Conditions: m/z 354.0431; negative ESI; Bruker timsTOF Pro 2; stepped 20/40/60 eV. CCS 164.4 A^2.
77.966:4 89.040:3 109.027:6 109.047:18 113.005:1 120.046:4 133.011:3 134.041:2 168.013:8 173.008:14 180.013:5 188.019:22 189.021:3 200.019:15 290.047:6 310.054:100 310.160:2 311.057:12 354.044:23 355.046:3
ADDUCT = [M-H]-
FORMULA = C13H13F4NO4S
FRAGMENTS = 310.054 C12H12F4NO2S-; 290.047 C12H11F3NO2S-; 200.019 C8H7FNO2S-; 188.019 C7H7FNO2S-; 173.008 C7H6FO2S-; 168.013 C7H6NO2S-; 109.047 C4H7F2O-; 109.027 C4H4F3-
NEUTRAL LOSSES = CO2 (carbon dioxide) to 310.054
SMILES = Cc1cccc(S(=O)(=O)N2CC(C(=O)O)C(C(F)(F)F)C2)c1F
